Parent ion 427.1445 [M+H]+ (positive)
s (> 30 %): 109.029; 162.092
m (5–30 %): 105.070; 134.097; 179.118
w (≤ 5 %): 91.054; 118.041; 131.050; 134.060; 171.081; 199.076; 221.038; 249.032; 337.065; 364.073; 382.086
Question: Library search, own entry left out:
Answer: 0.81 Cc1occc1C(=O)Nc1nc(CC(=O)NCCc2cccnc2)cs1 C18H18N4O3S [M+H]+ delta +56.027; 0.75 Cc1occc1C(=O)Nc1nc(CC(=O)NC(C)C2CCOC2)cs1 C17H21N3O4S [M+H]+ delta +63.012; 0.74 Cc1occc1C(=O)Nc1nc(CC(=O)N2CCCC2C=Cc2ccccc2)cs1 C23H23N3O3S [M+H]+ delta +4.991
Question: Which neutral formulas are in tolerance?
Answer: C21H22N4O4S (+2.5 ppm), C11H20F2N10O4S (+3.4 ppm), C21H25ClF2N2OS (+6.6 ppm), C18H32Cl2N2OS2 (+9.2 ppm); 226 CHNOPSFCl formulas within 10 ppm
Question: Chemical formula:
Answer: C21H22N4O4S
Question: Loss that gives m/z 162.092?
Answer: C11H11N3O3S
Question: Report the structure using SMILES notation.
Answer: Cc1occc1C(=O)Nc1nc(CC(=O)NCc2ccc(C(=O)N(C)C)cc2)cs1
Question: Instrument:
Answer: Bruker timsTOF Pro 2
Question: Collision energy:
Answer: 40 eV
Question: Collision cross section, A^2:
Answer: 189.4
